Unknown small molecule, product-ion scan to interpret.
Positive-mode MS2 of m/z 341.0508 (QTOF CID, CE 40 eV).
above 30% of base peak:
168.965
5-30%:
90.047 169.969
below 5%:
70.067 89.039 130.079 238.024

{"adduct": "[M+H]+", "neutral_mass": "340.0423", "formula": "C14H17BrN2O3", "rdbe": "7", "smiles": "O=C(O)CNC(=O)CN(Cc1cccc(Br)c1)C1CC1"}
